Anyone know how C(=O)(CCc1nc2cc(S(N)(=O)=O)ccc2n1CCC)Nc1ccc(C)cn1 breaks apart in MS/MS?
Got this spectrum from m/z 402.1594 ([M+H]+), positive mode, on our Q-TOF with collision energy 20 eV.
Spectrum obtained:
| m/z | intensity |
| --- | --- |
| 109.076 | 2 |
| 294.091 | 100 |
| 296.090 | 6 |
| 402.160 | 32 |
CCS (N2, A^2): 201.1
